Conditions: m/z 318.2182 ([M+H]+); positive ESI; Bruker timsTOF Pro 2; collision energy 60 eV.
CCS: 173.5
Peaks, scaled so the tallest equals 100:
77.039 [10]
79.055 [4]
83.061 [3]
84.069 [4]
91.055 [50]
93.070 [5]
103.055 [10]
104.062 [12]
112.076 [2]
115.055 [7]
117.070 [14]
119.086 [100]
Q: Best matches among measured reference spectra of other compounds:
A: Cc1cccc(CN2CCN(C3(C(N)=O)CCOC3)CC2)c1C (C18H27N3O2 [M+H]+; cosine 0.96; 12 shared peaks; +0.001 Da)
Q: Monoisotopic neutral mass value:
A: 317.2103
Q: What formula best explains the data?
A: C18H27N3O2
Q: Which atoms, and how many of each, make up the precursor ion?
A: C18H28N3O2+
Q: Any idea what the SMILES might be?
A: O=C(N)C1(N2CCN(Cc3cc(C)ccc3C)CC2)CCOC1
